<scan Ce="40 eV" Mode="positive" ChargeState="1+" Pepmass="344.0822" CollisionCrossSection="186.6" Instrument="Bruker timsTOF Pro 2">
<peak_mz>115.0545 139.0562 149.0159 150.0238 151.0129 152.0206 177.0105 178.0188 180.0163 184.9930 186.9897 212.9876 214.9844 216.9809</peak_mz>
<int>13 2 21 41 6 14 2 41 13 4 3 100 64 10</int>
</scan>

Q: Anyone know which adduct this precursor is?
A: [M+H]+
Q: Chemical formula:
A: C16H19Cl2NO3
Q: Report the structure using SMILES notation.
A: O1CC(CNCC2(O)CCOCC2)=Cc2cc(Cl)cc(Cl)c21
